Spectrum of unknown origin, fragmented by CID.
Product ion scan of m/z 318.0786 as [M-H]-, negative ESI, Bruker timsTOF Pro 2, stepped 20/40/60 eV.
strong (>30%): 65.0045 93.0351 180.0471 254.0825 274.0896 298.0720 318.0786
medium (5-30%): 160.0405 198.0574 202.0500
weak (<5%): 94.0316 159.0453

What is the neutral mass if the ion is [M-H]-? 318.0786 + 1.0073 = 319.0859 Da.
Tolerance 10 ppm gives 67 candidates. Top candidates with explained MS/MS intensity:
C16H14FNO5 +0.9 ppm, 100%
C9H14FN7O3S -1.3 ppm, 100%
C9H11F2N7O4 +5.7 ppm, 100%
Coverage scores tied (C16H14FNO5, C9H11F2N7O4); formula set to C16H14FNO5 (+0.9 ppm, RDBE 10).
Assigned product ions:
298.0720 C16H12NO5-, loss of hydrogen fluoride (FH)
274.0896 C15H13FNO3-, loss of carbon dioxide (CO2)
254.0825 C15H12NO3-, loss of CHFO2
202.0500 C11H8NO3-, loss of C5H5FO2
180.0471 C9H7FNO2-, loss of C7H6O3
160.0405 C9H6NO2-, loss of C7H7FO3
93.0351 C6H5O-, loss of C10H8FNO4
Possible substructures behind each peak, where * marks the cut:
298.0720 *C1(C(=O)O)CCN(C(=O)c2ccc(Oc3ccccc3)o2)C1
274.0896 *C1(F)CCN(C(=O)c2ccc(Oc3ccccc3)o2)C1
254.0825 *C1(*)CCN(C(=O)c2ccc(Oc3ccccc3)o2)C1
202.0500 *N(*)C(=O)c1ccc(Oc2ccccc2)o1
Name: 3-fluoro-1-(5-phenoxyfuran-2-carbonyl)pyrrolidine-3-carboxylic acid; Formula: C16H14FNO5; SMILES: O=C(c1ccc(Oc2ccccc2)o1)N1CCC(F)(C(=O)O)C1
Exact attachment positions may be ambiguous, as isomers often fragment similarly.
